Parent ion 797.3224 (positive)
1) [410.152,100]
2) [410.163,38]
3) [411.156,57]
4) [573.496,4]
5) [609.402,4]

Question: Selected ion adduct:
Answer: [2M+Na]+
Question: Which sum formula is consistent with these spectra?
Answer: C22H23F2NO3
Question: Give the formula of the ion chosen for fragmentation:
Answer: C44H46F4N2NaO6+
Question: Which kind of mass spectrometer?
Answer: Bruker timsTOF Pro 2
Question: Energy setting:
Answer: 60 eV
Question: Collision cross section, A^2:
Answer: 258.7
